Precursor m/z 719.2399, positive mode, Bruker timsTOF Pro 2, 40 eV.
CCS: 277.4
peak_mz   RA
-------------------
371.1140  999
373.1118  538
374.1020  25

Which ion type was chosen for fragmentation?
[2M+Na]+
Calculate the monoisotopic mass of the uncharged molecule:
348.1241
Formula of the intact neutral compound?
C18H21ClN2O3
